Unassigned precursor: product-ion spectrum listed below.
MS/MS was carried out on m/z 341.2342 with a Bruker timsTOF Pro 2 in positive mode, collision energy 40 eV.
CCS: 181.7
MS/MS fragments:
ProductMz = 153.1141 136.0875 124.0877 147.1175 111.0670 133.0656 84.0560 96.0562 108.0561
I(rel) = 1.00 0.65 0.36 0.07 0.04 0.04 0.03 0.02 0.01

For [M+H]+ the neutral molecule weighs 341.2342 - 1.0073 = 340.2269.
Formula: C20H28N4O, +1.8 ppm, RDBE 9 (one of 21 candidates at 10 ppm).
Can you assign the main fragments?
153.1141 C7H13N4+, loss of C13H16O
147.1175 C11H15+, loss of C9H14N4O
136.0875 C7H10N3+, loss of C13H19NO
124.0877 C6H10N3+, loss of C14H19NO
111.0670 C4H7N4+, loss of C16H22O
Explained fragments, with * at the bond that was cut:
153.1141 *NCCc1nncn1C1CC1
147.1175 *Cc1ccc(C(C)(C)C)cc1
136.0875 *CCc1nncn1C1CC1
124.0877 *Cc1nncn1C1CC1
Confirmed: CC(C)(C)c1ccc(CCC(=O)NCCc2nncn2C2CC2)cc1 (C20H28N4O).
